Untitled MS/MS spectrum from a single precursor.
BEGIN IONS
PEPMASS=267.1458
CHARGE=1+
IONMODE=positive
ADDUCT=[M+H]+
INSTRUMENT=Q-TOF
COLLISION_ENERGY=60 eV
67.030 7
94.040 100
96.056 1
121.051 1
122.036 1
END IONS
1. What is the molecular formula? C12H18N4O3
2. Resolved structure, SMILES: CCC(CC)(CC(=O)O)NC(=O)c1nccnc1N
